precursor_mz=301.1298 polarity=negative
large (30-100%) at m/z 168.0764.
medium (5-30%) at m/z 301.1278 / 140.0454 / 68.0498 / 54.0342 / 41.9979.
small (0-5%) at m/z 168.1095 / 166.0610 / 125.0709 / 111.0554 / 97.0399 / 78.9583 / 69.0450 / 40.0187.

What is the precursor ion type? [M-H]-. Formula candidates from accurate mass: C10H18F4N4O2 (+1.6 ppm), C15H18N4O3 (-2.7 ppm), C7H20ClFN8O2 (-3.6 ppm), C8H23FN6OS2 (+4.0 ppm); 16 CHNOPSFCl formulas within 5 ppm. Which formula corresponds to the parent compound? C15H18N4O3. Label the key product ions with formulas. 168.0764 C7H10N3O2-; 140.0454 C5H6N3O2-; 54.0342 C3H4N-; 41.9979 CNO-. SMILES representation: CCN(N=Cc1ccc(OC)cc1)c1cc(=O)n(C)c(=O)[nH]1. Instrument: Orbitrap ID-X. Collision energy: merged NCE 15/20/60.
